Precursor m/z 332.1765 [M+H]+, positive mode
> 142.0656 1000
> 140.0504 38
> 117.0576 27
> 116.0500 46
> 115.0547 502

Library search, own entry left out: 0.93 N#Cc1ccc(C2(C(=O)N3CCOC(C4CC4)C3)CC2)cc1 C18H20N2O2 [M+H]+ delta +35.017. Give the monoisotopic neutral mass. 331.1685. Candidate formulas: C8H20F3N9O2 (+0.1 ppm), C21H21N3O (+2.3 ppm), C8H26ClN9OS (+6.8 ppm), C15H26ClN3O3 (+8.9 ppm); 35 CHNOPSFCl formulas within 10 ppm. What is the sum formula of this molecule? C21H21N3O. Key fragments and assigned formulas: 142.0656 C10H8N+, 140.0504 C10H6N+, 116.0500 C8H6N+. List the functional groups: amide, aniline nitrogen, benzene ring, pyridine, pyrrolidine. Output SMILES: O=C(c1ccc(NCc2cnc3ccccc3c2)cc1)N1CCCC1. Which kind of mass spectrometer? Bruker timsTOF Pro 2. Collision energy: 60 eV. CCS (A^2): 179.3.
